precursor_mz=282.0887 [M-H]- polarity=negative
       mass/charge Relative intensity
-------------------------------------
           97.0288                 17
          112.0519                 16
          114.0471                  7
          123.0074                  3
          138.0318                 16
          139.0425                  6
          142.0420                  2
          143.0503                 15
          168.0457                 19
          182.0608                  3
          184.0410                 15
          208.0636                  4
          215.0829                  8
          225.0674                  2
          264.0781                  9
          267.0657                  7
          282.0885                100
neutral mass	283.0957
candidate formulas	C15H13N3O3 (+1.0 ppm), C9H19Cl2N5O (-2.4 ppm), C13H18NO4P (-4.8 ppm), C13H10FN7 (-7.8 ppm); 30 CHNOPSFCl formulas within 10 ppm
formula	C15H13N3O3
smiles	CNC(=O)Cc1noc(-c2cc3ccccc3cc2O)n1
instrument	Bruker timsTOF Pro 2
collision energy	stepped 20/40/60 eV
ccs	165.3
